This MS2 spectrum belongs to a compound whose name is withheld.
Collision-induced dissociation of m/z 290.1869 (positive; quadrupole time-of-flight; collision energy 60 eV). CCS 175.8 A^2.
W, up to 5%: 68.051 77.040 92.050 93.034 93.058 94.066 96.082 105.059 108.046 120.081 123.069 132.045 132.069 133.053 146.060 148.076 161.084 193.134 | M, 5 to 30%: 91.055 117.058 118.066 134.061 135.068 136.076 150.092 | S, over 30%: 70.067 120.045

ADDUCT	[M+H]+
NEUTRAL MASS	289.1790
PRECURSOR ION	C16H24N3O2+
FRAGMENTS	150.092 C9H12NO+; 120.045 C7H6NO+; 118.066 C8H8N+; 91.055 C7H7+; 70.067 C4H8N+
DIAGNOSTIC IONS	77.040 = phenyl, 70.067 = pyrrolinium (proline/pyrrolidine immonium)
FORMULA	C16H23N3O2
RDBE	7
GROUPS	amide, methoxy, secondary amine, aniline nitrogen, benzene ring, piperazine, pyrrolidine
NAME	1-(2-methoxyphenyl)-4-[(2S)-pyrrolidine-2-carbonyl]piperazine
SMILES	c1cccc(OC)c1N1CCN(C(=O)C2CCCN2)CC1
